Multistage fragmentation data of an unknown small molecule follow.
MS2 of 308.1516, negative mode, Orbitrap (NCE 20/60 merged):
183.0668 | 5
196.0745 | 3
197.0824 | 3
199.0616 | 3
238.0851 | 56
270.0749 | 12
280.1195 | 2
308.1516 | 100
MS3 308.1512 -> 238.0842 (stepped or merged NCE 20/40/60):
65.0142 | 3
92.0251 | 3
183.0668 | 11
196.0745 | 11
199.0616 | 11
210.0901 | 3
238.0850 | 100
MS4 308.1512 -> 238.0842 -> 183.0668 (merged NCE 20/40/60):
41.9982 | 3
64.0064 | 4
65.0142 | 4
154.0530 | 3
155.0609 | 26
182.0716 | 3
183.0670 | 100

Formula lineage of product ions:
C17H18N5O- -(C4H8N)-> C13H10N4O- -(C3H3O)-> C10H7N4-
{"adduct": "[M-H]-", "formula": "C17H19N5O", "smiles": "Cc1cccc(-c2nc3nc(CN4CCCC4)cc(=O)n3[nH]2)c1", "name": "2-(3-METHYLPHENYL)-5-[(PYRROLIDIN-1-YL)METHYL]-4H,7H-[1,2,4]TRIAZOLO[1,5-A]PYRIMIDIN-7-ONE"}
